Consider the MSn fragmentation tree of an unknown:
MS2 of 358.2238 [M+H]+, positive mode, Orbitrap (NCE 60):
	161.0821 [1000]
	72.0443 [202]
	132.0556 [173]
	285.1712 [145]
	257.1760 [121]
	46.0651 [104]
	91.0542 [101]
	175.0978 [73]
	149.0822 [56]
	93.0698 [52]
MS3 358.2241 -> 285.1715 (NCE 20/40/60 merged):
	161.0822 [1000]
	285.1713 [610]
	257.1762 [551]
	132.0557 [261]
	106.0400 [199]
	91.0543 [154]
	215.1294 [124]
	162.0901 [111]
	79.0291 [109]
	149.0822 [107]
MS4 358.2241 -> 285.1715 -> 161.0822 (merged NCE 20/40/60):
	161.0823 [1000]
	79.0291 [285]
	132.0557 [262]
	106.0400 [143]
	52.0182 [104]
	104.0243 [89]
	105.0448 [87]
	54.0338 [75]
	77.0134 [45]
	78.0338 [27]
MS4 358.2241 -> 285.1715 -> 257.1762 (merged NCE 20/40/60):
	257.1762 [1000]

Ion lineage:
C19H28N5O2+ -(C3H7NO)-> C16H21N4O+ -(C8H12O)-> C8H9N4+
C19H28N5O2+ -(C3H7NO)-> C16H21N4O+ -(CO)-> C15H21N4+
Formula: C19H27N5O2
Smiles: CCc1nc(C#N)cc(N2CCC(C3CCC(C(=O)N(C)C)O3)CC2)n1
